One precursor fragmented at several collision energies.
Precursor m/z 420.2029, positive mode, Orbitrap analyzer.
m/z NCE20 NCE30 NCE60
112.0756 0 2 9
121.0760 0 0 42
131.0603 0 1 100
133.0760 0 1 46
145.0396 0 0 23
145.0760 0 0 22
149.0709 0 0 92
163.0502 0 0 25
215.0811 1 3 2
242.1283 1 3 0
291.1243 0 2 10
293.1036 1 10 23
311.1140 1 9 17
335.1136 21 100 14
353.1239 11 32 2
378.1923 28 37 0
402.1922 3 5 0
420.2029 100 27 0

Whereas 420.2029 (C23H26N5O3+) is the most intense fragment under gentle conditions, 131.0603 (C8H7N2+) prevails under harsh ones.
Which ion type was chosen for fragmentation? [M+H]+
Determine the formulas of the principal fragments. 378.1923 C21H24N5O2+, 335.1136 C18H15N4O3+, 293.1036 C16H13N4O2+, 163.0502 C8H7N2O2+, 149.0709 C8H9N2O+, 145.0760 C9H9N2+, 145.0396 C8H5N2O+, 133.0760 C8H9N2+
Top-ranked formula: C23H25N5O3
Compound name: N-(4-ACETAMIDOPHENYL)-2-[3-(PIPERIDINE-1-CARBONYL)-1H-INDAZOL-1-YL]ACETAMIDE
Give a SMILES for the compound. CC(=O)Nc1ccc(NC(=O)Cn2nc(C(=O)N3CCCCC3)c3ccccc32)cc1
